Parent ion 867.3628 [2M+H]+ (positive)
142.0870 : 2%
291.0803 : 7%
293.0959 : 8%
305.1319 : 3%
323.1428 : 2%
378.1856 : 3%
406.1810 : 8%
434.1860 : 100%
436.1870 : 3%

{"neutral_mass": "433.1784", "formula": "C20H27N5O4S", "precursor_ion": "C40H55N10O8S2+", "groups": "amide, sulfonamide, benzene ring, morpholine", "smiles": "c1ccc2c(c1-n1nnc(C(=O)N3CC(C)OC(C)C3)c1C)CCN(S(C)(=O)=O)C2", "instrument": "Bruker timsTOF Pro 2", "collision_energy": "40 eV", "ccs": "287.3"}
